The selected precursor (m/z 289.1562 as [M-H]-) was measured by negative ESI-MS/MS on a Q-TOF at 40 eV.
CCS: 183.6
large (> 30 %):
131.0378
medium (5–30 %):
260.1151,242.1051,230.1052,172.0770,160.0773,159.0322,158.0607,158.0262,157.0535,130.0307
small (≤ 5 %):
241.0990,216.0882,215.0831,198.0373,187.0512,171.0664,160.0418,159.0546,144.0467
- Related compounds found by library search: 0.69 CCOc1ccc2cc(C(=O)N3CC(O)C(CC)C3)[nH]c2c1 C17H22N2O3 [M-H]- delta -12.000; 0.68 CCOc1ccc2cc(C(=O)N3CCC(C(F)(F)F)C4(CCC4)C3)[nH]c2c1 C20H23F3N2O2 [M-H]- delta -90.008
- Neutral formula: C16H22N2O3
- What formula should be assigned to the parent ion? C16H21N2O3-
- Annotation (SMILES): CCCN(CCO)C(=O)c1cc2ccc(OCC)cc2[nH]1
